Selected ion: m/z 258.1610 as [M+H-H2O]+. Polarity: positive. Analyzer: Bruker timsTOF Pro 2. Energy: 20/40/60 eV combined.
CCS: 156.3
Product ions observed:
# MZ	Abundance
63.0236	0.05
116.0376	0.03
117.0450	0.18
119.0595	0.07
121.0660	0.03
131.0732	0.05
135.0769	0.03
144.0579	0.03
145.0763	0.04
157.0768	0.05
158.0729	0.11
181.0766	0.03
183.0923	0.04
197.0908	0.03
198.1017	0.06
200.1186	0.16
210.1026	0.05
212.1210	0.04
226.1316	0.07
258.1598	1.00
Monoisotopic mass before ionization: 275.1634
Formula, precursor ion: C15H20N3O+
Fragmentation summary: 200.1186 C12H14N3+, 158.0729 C9H8N3+, 117.0450 C7H5N2+
Looking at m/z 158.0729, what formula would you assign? C9H8N3+
Product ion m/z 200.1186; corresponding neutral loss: C3H6O
Predicted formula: C15H21N3O2
In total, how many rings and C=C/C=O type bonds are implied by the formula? 7
Functional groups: methoxy; nitrile; pyridine; morpholine
In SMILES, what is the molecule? COCC1CN(c2nc(C)ccc2C#N)CC(C)(C)O1
